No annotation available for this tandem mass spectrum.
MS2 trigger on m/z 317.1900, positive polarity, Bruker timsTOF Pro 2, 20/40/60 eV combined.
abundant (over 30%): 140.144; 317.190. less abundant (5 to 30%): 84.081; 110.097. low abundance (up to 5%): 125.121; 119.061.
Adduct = [M+H]+
Formula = C15H28N2O3S
Groups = amide, tertiary amine, piperidine
Smiles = CC(C)C(C(=O)NC1CCCS(=O)(=O)C1)N1CCCCC1
